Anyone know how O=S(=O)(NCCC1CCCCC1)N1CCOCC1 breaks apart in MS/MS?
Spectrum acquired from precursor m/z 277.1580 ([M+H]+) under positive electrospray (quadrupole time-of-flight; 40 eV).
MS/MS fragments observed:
# DOMINANT, >30%
88.076 [C4H10NO+], 86.060 [C4H8NO+]
# INTERMEDIATE, 5-30%
87.068 [C4H9NO+], 84.045 [C4H6NO+], 69.070 [C5H9+], 150.023 [C4H8NO3S+], 70.066 [C4H8N+], 109.102 [C8H13+]
